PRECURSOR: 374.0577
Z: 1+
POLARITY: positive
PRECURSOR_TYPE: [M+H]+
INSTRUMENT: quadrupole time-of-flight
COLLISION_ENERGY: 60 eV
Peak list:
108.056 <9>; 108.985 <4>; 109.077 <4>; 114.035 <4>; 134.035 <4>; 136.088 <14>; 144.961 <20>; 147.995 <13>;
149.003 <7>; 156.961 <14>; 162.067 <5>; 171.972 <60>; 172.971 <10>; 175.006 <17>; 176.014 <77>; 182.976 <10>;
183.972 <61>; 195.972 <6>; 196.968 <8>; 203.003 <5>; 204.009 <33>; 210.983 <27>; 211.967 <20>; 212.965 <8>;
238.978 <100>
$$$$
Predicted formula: C17H13Cl2N5O. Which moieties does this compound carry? amide, benzene ring, pyrazole, pyrimidine, aryl chloride. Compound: N-(2-cyclopropylpyrimidin-5-yl)-1-(2,4-dichlorophenyl)-1H-pyrazole-4-carboxamide. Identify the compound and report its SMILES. O=C(Nc1cnc(C2CC2)nc1)c1cnn(-c2ccc(Cl)cc2Cl)c1.
